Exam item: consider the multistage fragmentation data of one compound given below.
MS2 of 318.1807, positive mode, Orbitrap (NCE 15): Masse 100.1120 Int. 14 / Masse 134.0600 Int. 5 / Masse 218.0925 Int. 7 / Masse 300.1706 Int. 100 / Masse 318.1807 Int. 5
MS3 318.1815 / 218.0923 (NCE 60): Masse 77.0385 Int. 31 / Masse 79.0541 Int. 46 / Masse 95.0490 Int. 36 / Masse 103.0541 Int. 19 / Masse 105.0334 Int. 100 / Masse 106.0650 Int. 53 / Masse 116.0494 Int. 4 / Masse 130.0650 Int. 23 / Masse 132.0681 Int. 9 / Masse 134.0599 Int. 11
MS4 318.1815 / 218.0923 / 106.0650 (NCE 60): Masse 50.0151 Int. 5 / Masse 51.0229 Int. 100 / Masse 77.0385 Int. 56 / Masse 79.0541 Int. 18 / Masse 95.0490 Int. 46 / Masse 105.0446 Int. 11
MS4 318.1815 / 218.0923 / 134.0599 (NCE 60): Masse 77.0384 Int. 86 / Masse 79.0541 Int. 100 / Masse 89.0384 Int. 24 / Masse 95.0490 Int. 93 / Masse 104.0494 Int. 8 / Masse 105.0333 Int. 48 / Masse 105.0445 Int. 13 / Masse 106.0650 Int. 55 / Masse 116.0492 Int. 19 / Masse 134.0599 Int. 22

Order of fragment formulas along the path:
C17H24N3O3+, minus C6H12O gives C11H12N3O2+, minus C4H4N2O2 gives C7H8N+
{"adduct": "[M+H]+", "formula": "C17H23N3O3", "smiles": "Cc1noc(-c2ccccc2)c1NC(=O)NC(C)(C)C(C)(C)O"}
